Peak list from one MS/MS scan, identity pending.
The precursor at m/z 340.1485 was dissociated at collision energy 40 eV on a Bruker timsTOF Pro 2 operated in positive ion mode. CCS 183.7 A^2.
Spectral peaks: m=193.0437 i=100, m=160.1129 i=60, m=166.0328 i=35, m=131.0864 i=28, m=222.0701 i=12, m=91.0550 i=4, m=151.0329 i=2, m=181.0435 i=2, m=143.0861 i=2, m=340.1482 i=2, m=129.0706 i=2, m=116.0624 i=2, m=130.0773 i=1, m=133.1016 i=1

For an [M+H]+ ion, the uncharged species has mass 340.1485 - 1.0073 = 339.1412 Da.
Taking C19H21N3OS from the 49 candidates at 10 ppm (+2.0 ppm error, RDBE 11).
Annotated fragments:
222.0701 C10H12N3OS+, loss of C9H10
193.0437 C9H9N2OS+, loss of C10H13N
160.1129 C11H14N+, loss of C8H8N2OS
131.0864 C10H11+, loss of C9H11N3OS
91.0550 C7H7+, loss of C12H15N3OS; benzyl/tropylium
Give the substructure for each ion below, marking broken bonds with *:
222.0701 *CN(*)Cc1nc2sc(C)c(C)c2c(=O)[nH]1
193.0437 *Cc1nc2sc(C)c(C)c2c(=O)[nH]1
160.1129 *CN1CCc2ccccc2C1C
131.0864 *CCc1ccccc1C(*)C
Formula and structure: C19H21N3OS; Cc1sc2nc(CN3CCc4ccccc4C3C)[nH]c(=O)c2c1C
